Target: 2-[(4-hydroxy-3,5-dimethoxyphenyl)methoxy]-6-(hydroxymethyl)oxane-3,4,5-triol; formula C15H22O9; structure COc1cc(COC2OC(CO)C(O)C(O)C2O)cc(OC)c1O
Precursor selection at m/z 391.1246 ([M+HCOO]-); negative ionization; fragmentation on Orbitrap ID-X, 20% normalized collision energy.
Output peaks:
183.0658:7 87.0085:33 44.9978:100
